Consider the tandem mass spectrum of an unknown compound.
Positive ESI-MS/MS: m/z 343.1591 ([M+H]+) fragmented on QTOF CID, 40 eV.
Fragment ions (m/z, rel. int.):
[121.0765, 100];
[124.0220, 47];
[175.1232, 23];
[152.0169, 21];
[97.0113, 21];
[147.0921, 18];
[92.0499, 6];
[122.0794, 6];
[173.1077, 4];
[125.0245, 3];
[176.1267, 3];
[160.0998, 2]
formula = C18H22N4OS
smiles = Cc1ccc(N2CCC(NC(=O)c3scnc3C3CC3)CC2)nc1
